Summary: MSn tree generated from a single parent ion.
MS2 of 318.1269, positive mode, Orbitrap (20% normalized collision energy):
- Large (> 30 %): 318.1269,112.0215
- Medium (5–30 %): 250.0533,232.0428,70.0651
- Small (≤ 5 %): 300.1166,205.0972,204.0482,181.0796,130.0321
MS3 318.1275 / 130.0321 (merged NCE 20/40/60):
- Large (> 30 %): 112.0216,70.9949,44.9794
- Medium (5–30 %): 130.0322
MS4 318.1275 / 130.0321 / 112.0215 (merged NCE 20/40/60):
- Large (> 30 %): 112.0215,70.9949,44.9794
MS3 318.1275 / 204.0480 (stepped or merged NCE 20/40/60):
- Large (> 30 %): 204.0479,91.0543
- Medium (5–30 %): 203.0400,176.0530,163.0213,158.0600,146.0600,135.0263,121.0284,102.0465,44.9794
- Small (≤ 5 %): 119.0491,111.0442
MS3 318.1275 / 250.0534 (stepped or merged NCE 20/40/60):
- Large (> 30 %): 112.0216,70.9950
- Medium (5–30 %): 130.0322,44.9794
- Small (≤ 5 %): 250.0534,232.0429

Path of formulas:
C16H20N3O2S+, minus C11H12N2O gives C5H8NOS+, minus H2O gives C5H6NS+
C16H20N3O2S+, minus C5H10N2O gives C11H10NOS+
ADDUCT	[M+H]+
FORMULA	C16H19N3O2S
SMILES	c1sc(C)nc1COc1cccc(C(=O)NC2CCNC2)c1
